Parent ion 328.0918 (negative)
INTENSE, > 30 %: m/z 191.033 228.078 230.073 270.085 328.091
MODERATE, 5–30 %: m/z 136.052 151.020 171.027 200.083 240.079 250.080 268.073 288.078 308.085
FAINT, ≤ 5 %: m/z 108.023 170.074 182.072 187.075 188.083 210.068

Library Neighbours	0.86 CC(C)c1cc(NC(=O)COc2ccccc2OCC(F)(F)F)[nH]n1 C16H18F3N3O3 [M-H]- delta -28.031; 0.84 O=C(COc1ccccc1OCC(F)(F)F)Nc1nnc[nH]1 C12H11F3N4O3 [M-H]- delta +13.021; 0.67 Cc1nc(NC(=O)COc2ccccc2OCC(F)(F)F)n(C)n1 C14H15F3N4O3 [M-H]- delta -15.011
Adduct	[M-H]-
Formula	C14H14F3N3O3
Precursor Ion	C14H13F3N3O3-
Fragments	308.085 C14H12F2N3O3-; 270.085 C12H11F3N3O-; 268.073 C14H10N3O3-; 250.080 C12H10F2N3O-; 228.078 C12H10N3O2-; 200.083 C11H10N3O-; 191.033 C8H6F3O2-; 136.052 C6H6N3O-
Groups	amide; benzene ring; pyrazole; trifluoromethyl
Smiles	FC(F)(F)COc1ccccc1OCC(=O)Nc1cc(C)n[nH]1
Instrument	Bruker timsTOF Pro 2
Collision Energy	20 eV
Ccs	181.6
